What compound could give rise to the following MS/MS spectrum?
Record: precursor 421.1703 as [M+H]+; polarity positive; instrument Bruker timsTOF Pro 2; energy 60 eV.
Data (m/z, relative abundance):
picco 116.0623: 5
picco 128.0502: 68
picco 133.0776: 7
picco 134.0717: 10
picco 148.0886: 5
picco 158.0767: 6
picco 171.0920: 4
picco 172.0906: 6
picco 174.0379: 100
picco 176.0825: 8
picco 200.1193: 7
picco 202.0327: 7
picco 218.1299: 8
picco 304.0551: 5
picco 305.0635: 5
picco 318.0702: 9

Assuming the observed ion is [M+H]+, M is 421.1703 - 1.0073 = 420.1630 Da.
At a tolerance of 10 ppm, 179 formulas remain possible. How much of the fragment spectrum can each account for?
C12H21FN10O6 +0.2 ppm, 90%
C20H25FN4O3S -0.3 ppm, 92%
C13H25N8O6P -1.1 ppm, 90%
C15H26ClFN8OS +1.8 ppm, 97%
C23H24N4O2S +2.4 ppm, 97%
Tied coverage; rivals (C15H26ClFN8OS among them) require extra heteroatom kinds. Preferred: C23H24N4O2S, +2.4 ppm, RDBE 14.
Interpreting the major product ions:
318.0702 C18H12N3OS+, loss of C5H13NO
218.1299 C12H16N3O+, loss of C11H9NOS
202.0327 C11H8NOS+, loss of C12H17N3O
200.1193 C12H14N3+, loss of C11H11NO2S
176.0825 C9H10N3O+, loss of C14H15NOS
174.0379 C10H8NS+, loss of C13H17N3O2
134.0717 C7H8N3+, loss of C16H17NO2S
133.0776 C8H9N2+, loss of C15H16N2O2S
128.0502 C9H6N+, loss of C14H19N3O2S
These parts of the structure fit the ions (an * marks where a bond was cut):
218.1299 *Nc1c(C#N)c(C)c(C)n1CC1CCCO1
202.0327 *C(=O)CSc1ccc2ccccc2n1
174.0379 *CSc1ccc2ccccc2n1
134.0717 *Nc1c(C#N)c(C)c(C)n1*
What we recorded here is N-{3-cyano-4,5-dimethyl-1-[(oxolan-2-yl)methyl]-1H-pyrrol-2-yl}-2-(quinolin-2-ylsulfanyl)acetamide, with formula C23H24N4O2S and SMILES n1c(SCC(=O)Nc2c(C#N)c(C)c(C)n2CC2CCCO2)ccc2ccccc12.
Similar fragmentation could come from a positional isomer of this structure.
